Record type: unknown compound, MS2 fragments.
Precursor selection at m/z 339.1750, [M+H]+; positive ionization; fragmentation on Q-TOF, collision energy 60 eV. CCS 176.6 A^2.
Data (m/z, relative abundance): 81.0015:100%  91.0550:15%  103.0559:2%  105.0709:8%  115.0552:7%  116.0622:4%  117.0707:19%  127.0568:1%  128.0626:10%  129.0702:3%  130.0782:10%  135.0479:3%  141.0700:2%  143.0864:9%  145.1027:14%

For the [M+H]+ case the neutral comes to 339.1750 - 1.0073 = 338.1677 Da.
Formula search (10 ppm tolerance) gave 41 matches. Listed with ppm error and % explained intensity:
C15H20F2N6O +3.1 ppm, 100%
C15H23FN6S -3.5 ppm, 100%
C17H26N2O3S +3.9 ppm, 100%
C18H19FN6 +6.5 ppm, 99%
Coverage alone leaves C17H26N2O3S and C15H20F2N6O tied. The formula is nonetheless C17H26N2O3S (+3.9 ppm, RDBE 6).
Explained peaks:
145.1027 C11H13+, loss of C6H14N2O3S
143.0864 C11H11+, loss of C6H16N2O3S
130.0782 C10H10+, loss of C7H17N2O3S
128.0626 C10H8+, loss of C7H19N2O3S
117.0707 C9H9+, loss of C8H18N2O3S
115.0552 C9H7+, loss of C8H20N2O3S
105.0709 C8H9+, loss of C9H18N2O3S
91.0550 C7H7+, loss of C10H20N2O3S; benzyl/tropylium
81.0015 CH5O2S+, loss of C16H22N2O
Proposed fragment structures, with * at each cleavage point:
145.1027 *CC1(C)Cc2ccccc2C1
143.0864 *CC1(C)Cc2ccccc2C1
130.0782 *C1(C)Cc2ccccc2C1
128.0626 *CC1(*)Cc2ccccc2C1
These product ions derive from CC(CCS(C)(=O)=O)NC(=O)NCC1(C)Cc2ccccc2C1, molecular formula C17H26N2O3S.
